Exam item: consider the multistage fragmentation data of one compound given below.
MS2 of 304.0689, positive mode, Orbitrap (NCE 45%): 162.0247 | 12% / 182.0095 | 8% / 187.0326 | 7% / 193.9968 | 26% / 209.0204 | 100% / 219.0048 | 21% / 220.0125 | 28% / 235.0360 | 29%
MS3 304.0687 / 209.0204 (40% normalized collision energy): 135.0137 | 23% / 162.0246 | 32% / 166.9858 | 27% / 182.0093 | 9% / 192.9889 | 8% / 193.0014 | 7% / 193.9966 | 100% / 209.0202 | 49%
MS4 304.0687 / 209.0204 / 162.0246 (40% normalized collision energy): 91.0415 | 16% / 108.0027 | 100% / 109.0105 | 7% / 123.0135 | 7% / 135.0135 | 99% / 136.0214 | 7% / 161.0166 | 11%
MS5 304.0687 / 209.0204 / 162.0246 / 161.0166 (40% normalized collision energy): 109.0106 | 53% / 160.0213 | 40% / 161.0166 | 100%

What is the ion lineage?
C13H14N5S2+, minus C4H5N3 gives C9H9N2S2+, minus CH3S gives C8H6N2S+, minus H gives C8H5N2S+
ADDUCT	[M+H]+
FORMULA	C13H13N5S2
SMILES	CSc1cccc2sc(N3CC(n4nccn4)C3)nc12
